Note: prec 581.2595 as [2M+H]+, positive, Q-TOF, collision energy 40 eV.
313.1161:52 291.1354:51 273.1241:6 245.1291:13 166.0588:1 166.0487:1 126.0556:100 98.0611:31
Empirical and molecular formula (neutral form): C15H18N2O4. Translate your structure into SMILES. O=C(CN1CCCC1=O)NC(Cc1ccccc1)C(=O)O.
